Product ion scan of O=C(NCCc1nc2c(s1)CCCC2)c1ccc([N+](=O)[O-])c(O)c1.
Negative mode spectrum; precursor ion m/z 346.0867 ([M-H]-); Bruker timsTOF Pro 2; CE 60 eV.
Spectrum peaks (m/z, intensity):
Peak m/z = 91.019; 108.022; 138.020; 162.018; 163.028; 176.022; 177.030; 193.025
height = 0.327; 0.405; 0.496; 0.350; 0.370; 0.866; 0.585; 1.000
annotation = C6H3O-; -; C6H4NO3-; C8H4NO3-; C8H5NO3-; C8H4N2O3-; C8H5N2O3-; C8H5N2O4-
